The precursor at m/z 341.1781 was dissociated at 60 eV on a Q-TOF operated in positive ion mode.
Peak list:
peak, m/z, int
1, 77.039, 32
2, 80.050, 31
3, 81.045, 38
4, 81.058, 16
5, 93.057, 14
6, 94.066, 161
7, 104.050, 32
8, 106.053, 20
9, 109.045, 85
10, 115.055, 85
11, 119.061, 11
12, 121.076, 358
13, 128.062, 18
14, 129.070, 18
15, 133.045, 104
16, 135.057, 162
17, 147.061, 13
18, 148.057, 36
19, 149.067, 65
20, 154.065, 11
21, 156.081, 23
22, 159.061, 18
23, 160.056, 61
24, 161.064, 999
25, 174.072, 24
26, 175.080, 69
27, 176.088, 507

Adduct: [M+H]+
Formula: C19H21FN4O
Groups: amide; benzene ring; indole; pyrazole; aryl fluoride
Smiles: Cn1cc(CCNC(=O)C2CCc3cn[nH]c3C2)c2ccc(F)cc21
